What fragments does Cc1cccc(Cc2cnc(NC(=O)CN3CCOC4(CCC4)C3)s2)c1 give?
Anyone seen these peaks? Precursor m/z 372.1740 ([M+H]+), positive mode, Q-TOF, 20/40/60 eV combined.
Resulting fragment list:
m/z          相対強度 %       帰属
110.097      3            C7H12N+
112.077      6            C6H10NO+
140.108      100          C8H14NO+
205.080      4            C11H13N2S+
245.075      3            C13H13N2OS+
372.175      100          C20H26N3O2S+
